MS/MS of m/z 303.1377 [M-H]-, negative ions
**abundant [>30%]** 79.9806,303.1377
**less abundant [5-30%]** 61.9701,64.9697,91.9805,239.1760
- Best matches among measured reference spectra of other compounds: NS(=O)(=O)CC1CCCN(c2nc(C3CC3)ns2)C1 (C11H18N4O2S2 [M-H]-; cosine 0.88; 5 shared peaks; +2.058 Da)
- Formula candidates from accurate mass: C16H21ClN4 (-1.6 ppm), C13H24N2O4S (-2.3 ppm), C13H21F5O2 (-3.9 ppm), C17H16N6 (+4.4 ppm); 15 CHNOPSFCl formulas within 5 ppm
- So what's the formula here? C13H24N2O4S
- Precursor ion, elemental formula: C13H23N2O4S-
- Annotate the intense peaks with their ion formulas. 91.9805 CH2NO2S-; 79.9806 H2NO2S-; 64.9697 HO2S-; 61.9701 NOS-
- Assigned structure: COCC1(C(=O)N2CC(C)C(CS(N)(=O)=O)C2)CCC1
- Which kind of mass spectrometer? Orbitrap ID-X
- Energy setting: 30% (normalized)
